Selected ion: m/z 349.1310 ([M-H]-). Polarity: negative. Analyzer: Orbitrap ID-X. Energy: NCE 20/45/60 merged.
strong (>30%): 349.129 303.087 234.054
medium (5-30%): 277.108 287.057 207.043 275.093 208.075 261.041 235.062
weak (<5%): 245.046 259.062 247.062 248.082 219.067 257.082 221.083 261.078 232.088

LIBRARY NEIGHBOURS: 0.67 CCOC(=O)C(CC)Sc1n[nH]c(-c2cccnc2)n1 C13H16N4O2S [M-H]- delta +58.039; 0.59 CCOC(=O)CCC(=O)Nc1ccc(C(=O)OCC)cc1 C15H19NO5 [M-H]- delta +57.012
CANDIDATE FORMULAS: C19H18N4O3 (+1.1 ppm), C15H27Cl2F3O (-2.4 ppm), C14H19ClN8O (+3.5 ppm); 39 CHNOPSFCl formulas within 5 ppm
FORMULA: C19H18N4O3
PRECURSOR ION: C19H17N4O3-
SMILES: C=C(C)C(=O)Nc1cccc(-c2ncnc3[nH]cc(C(=O)OCC)c23)c1
NAME: JAK3-IN-6
